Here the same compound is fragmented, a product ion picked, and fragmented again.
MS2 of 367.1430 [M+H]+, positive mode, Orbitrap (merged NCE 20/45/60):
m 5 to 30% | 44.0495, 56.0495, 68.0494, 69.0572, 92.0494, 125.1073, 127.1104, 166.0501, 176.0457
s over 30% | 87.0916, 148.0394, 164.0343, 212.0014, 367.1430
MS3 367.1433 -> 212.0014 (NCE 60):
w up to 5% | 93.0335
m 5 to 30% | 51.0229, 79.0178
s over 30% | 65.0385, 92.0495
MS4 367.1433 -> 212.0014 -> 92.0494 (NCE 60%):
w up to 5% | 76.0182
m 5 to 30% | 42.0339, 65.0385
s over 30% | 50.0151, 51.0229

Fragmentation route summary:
C16H23N4O4S+ -(C8H17N3)-> C8H6NO4S+ -(C2O4S)-> C6H6N+
{"formula": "C16H22N4O4S", "smiles": "Cn1c(=O)oc2cc(S(=O)(=O)N3CCC(N4CCNCC4)C3)ccc21"}
